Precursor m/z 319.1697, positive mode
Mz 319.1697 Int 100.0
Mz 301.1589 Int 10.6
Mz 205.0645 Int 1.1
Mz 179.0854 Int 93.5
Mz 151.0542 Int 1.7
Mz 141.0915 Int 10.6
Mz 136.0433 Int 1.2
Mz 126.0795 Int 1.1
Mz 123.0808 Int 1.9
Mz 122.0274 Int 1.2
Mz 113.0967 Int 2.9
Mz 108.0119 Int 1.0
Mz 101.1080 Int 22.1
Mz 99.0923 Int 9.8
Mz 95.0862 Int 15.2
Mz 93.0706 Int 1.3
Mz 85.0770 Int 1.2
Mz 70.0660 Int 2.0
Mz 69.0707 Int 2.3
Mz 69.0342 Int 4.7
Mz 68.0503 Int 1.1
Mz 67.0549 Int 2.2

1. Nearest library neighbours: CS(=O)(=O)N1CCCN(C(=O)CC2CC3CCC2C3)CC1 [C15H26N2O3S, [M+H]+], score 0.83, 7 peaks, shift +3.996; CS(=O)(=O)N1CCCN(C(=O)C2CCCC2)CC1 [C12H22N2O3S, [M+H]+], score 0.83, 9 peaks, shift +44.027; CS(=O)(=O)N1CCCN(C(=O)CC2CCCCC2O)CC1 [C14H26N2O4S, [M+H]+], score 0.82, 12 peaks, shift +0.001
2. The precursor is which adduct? [M+H]+
3. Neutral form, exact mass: 318.1613
4. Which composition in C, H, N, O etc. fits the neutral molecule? C14H26N2O4S
5. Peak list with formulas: 301.1589 C14H25N2O3S+, 141.0915 C8H13O2+, 101.1080 C5H13N2+, 99.0923 C5H11N2+, 95.0862 C7H11+
6. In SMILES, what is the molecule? CC(C)C1OCCC1C(=O)N1CCCN(S(C)(=O)=O)CC1
7. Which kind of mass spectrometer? Bruker timsTOF Pro 2
8. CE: 20/40/60 eV combined
